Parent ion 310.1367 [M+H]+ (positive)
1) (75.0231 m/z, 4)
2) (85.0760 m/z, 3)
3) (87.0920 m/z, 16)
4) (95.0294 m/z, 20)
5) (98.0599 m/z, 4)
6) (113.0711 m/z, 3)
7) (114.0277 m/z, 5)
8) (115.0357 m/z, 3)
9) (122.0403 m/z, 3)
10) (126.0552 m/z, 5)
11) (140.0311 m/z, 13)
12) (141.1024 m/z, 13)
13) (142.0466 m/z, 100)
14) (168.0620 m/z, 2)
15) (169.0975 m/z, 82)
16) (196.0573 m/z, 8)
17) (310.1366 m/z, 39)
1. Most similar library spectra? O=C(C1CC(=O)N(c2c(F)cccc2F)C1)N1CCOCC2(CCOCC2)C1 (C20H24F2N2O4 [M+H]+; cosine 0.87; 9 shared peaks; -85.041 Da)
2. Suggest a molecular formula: C15H17F2N3O2
3. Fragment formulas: 169.0975 C8H13N2O2+; 142.0466 C7H6F2N+; 141.1024 C7H13N2O+; 95.0294 C6H4F+; 87.0920 C4H11N2+
4. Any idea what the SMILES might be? O=C(C1CC(=O)N(c2ccc(F)cc2F)C1)N1CCNCC1
5. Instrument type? Bruker timsTOF Pro 2
6. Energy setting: 20/40/60 eV combined
7. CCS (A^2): 169.1
